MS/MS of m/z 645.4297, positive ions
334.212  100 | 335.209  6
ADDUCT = [2M+Na]+
FORMULA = C16H29N3O3
INSTRUMENT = Bruker timsTOF Pro 2
COLLISION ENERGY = 20 eV
CCS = 279.2
